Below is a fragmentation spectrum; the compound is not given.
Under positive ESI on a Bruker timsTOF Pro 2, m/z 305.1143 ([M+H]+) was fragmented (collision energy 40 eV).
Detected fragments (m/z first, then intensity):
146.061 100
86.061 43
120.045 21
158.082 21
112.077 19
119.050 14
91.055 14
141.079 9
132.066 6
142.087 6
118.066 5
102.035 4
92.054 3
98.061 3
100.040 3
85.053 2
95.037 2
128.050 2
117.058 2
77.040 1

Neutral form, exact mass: 304.1059
Elemental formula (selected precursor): C15H17N2O5+
Give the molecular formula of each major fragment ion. 158.082 C7H12NO3+, 146.061 C9H8NO+, 141.079 C7H11NO2+, 120.045 C7H6NO+, 119.050 C8H7O+, 112.077 C6H10NO+, 91.055 C7H7+, 86.061 C4H8NO+
Calculated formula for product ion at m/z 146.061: C9H8NO+
Candidate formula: C15H16N2O5
What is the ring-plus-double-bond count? 9
Which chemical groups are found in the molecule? carboxylic acid; amide; nitrile; benzene ring; morpholine
Annotation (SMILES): c1(C#N)ccccc1OC(C)C(=O)N1CCOC(C(=O)O)C1
